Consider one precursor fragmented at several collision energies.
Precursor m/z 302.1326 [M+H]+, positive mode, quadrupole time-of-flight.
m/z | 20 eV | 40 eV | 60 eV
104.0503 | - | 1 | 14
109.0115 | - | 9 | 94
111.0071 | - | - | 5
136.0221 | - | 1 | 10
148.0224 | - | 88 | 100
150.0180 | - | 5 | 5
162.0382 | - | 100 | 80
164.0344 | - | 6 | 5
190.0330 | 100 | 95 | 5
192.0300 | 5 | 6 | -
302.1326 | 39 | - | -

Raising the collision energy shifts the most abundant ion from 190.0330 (C10H8NOS+) to 148.0224 (C8H6NS+).
1. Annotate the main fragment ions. 190.0330 C10H8NOS+, 162.0382 C9H8NS+, 148.0224 C8H6NS+
2. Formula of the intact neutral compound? C16H19N3OS
3. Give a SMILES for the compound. CC(C)N(CCC#N)C(=O)CCc1nc2ccccc2s1
